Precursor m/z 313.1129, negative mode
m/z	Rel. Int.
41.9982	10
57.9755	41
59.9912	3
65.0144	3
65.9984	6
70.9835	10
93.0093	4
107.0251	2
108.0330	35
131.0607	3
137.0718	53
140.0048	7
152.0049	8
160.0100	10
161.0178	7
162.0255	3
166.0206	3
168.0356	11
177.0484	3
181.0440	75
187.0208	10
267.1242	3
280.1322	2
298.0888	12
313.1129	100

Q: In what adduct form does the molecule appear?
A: [M-H]-
Q: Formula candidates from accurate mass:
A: C16H18N4OS (+0.1 ppm), C16H24ClO2P (-0.2 ppm), C17H24Cl2O (-0.8 ppm), C13H19FN4O2S (-3.5 ppm), C11H22O10 (-3.6 ppm); 20 CHNOPSFCl formulas within 5 ppm
Q: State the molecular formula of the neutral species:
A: C16H18N4OS
Q: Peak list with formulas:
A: 181.0440 C8H9N2OS-, 137.0718 C7H9N2O-, 108.0330 C5H4N2O-
Q: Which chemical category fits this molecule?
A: Benzimidazoles
Q: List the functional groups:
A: thioether; benzene ring; imidazole; pyrimidine
Q: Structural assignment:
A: CCCc1cc(=O)nc(SCc2nc3ccccc3n2C)[nH]1
Q: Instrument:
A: Orbitrap ID-X, MSn scans merged into one pseudo-MS2
Q: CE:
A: stepped or merged NCE 20/40/45/60
